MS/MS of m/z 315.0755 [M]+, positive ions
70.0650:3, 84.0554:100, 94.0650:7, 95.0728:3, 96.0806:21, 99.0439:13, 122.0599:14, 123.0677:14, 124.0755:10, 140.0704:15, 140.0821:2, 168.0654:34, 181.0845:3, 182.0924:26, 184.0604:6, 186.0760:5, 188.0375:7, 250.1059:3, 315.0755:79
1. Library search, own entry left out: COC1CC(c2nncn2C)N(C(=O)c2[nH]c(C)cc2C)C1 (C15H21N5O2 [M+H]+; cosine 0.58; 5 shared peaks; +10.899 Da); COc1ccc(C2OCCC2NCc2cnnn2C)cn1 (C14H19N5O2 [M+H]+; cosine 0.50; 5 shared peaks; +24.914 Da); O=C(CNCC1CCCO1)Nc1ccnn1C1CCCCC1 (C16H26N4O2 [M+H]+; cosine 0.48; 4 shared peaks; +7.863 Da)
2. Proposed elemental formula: C11H15N4O5S+
3. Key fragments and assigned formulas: 182.0924 C8H12N3O2+; 168.0654 C8H10NO3+; 140.0704 C7H10NO2+; 124.0755 C7H10NO+; 123.0677 C7H9NO+; 122.0599 C7H8NO+; 99.0439 C5H7O2+; 84.0554 C3H6N3+
4. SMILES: C[n+]1ccn(CC2(C)C(C(=O)O)N3C(=O)CC3S2(=O)=O)n1
5. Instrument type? Orbitrap ID-X
6. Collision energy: 20% (normalized)
